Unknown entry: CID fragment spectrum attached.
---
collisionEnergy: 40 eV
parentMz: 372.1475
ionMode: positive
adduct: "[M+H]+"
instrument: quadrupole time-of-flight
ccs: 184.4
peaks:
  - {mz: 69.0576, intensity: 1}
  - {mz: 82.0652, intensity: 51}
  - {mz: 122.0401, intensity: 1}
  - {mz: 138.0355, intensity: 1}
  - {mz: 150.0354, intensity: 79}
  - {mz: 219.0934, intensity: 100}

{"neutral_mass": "371.1394", "formula": "C18H18FN5O3", "rdbe": "12", "smiles": "O=C(NC1CC1)c1noc(C2CCCN2Cc2nc3cc(F)ccc3o2)n1"}
